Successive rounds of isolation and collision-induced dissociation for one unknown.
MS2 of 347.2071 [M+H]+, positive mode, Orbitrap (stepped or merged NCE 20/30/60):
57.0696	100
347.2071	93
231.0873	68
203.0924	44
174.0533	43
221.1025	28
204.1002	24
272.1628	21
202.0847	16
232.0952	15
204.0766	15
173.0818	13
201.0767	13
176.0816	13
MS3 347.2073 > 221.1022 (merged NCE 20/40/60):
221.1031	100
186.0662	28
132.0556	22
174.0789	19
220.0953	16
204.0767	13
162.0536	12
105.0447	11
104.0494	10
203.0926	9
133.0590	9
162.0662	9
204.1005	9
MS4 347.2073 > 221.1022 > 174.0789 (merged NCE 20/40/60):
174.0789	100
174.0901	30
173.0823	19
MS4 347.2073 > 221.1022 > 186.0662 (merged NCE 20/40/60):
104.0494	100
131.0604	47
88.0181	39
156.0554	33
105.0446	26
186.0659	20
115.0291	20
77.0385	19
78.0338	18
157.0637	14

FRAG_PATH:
C18H27N4O3+ -(C8H14O)-> C10H13N4O2+ -(H3N2O)-> C10H10N2O+
C18H27N4O3+ -(C8H14O)-> C10H13N4O2+ -(H5NO)-> C10H8N3O+
{"formula": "C18H26N4O3", "smiles": "CCCCC(CC)C(=O)Nc1ccc(N2CCOCC2)c2nonc12"}
